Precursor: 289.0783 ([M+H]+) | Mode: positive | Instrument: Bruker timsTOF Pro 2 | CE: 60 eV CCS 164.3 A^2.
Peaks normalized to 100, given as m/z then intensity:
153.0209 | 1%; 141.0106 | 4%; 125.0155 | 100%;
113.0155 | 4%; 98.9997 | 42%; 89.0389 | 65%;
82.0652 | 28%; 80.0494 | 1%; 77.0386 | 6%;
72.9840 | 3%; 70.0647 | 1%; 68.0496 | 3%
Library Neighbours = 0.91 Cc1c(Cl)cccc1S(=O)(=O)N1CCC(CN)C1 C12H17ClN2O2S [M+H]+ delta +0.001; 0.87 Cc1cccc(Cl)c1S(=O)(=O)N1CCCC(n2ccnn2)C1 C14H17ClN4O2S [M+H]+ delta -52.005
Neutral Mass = 288.0699
Formula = C12H17ClN2O2S
Fragments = 125.0155 C7H6Cl+; 113.0155 C6H6Cl+; 89.0389 C7H5+; 82.0652 C5H8N+; 77.0386 C6H5+; 68.0496 C4H6N+
Rdbe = 5
Groups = primary amine; sulfonamide; benzene ring; pyrrolidine; aryl chloride
Smiles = Cc1ccc(S(=O)(=O)N2CCC(CN)C2)c(Cl)c1
